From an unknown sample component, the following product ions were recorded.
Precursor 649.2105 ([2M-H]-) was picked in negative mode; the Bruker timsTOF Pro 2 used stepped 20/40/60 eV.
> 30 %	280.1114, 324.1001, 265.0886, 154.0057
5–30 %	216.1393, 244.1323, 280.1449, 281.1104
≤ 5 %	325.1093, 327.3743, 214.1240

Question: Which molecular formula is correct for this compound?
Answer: C16H20ClNO4
Question: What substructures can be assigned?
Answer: carboxylic acid; amide; methoxy; benzene ring; aryl chloride
Question: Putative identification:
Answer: 2-(3-chloro-4-methoxyphenyl)-2-(2-cyclopentylacetamido)acetic acid
Question: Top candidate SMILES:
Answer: COc1ccc(C(NC(=O)CC2CCCC2)C(=O)O)cc1Cl
